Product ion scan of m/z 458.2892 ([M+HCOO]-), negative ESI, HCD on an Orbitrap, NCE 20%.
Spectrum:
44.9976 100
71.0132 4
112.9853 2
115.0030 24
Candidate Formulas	C24H38F3NO (+1.1 ppm), C22H35N7O (+1.7 ppm), C27H37F2N (+3.8 ppm); 15 CHNOPSFCl formulas within 5 ppm
Formula	C22H35N7O
Name	3-{1-[6-(propylamino)pyrimidin-4-yl]piperidin-4-yl}-N-[(1,3,5-trimethyl-1H-pyrazol-4-yl)methyl]propanamide
Smiles	CCCNc1cc(N2CCC(CCC(=O)NCc3c(C)nn(C)c3C)CC2)ncn1
